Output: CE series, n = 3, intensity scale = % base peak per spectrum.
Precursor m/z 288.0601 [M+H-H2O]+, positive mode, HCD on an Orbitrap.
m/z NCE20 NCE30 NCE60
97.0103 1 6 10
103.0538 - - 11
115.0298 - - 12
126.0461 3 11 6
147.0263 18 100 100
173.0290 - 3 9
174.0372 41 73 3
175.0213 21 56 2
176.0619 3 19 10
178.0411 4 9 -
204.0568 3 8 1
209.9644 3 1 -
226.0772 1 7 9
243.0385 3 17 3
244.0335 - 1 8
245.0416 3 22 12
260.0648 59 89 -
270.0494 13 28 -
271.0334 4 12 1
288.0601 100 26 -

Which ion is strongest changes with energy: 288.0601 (C14H11FN3OS+) at the low end, 147.0263 (C9H7S+) at the high end.
{"fragments": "271.0334 C14H8FN2OS+; 270.0494 C14H9FN3S+; 260.0648 C13H11FN3S+; 176.0619 C9H7FN3+; 175.0213 C10H7OS+; 174.0372 C10H8NS+; 147.0263 C9H7S+; 126.0461 C5H5FN3+", "formula": "C14H12FN3O2S", "smiles": "OC(CNc1ncc(F)cn1)(c1ccoc1)c1cccs1"}
